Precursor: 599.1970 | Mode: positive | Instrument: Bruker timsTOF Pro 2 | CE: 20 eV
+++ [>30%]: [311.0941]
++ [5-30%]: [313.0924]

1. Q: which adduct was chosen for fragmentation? [2M+Na]+
2. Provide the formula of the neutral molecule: C14H16N4OS
